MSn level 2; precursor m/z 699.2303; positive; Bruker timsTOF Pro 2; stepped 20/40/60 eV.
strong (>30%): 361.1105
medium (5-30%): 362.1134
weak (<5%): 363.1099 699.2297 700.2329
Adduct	[2M+Na]+
Formula	C18H18N4OS
